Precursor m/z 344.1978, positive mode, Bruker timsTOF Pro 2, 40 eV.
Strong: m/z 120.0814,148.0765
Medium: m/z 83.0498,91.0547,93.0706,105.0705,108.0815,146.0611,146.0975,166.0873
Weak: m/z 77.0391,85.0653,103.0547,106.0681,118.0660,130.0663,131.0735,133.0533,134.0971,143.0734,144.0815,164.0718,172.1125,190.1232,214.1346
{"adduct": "[M+H]+", "formula": "C19H25N3O3", "name": "N-{3-[(3,5-dimethyl-1H-pyrazol-1-yl)methyl]phenyl}-2-[(oxolan-2-yl)methoxy]acetamide", "smiles": "Cc1cc(C)n(Cc2cccc(NC(=O)COCC3CCCO3)c2)n1"}
